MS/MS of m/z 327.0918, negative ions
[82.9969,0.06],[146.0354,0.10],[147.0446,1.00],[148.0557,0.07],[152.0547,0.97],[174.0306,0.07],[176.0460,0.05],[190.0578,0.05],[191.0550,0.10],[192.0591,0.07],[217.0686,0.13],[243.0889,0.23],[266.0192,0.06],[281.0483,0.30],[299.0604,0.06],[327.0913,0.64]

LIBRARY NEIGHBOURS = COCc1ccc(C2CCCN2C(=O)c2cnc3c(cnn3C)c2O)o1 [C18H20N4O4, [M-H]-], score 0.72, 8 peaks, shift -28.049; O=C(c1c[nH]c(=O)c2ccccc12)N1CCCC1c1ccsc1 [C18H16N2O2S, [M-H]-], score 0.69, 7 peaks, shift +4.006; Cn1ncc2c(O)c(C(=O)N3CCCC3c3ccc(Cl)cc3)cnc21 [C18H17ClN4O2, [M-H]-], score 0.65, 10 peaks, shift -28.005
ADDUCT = [M-H]-
FORMULA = C16H16N4O2S
FRAGMENTS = 281.0483 C14H9N4OS-, 243.0889 C12H11N4O2-, 152.0547 C8H10NS-
SMILES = c1ccc(C2CCCN2C(=O)c2cnc3c(cnn3C)c2O)s1
INSTRUMENT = Bruker timsTOF Pro 2
COLLISION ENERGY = 40 eV
CCS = 177.6
